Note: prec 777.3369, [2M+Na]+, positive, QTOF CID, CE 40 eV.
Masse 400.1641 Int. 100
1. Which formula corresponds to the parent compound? C22H23N3O3
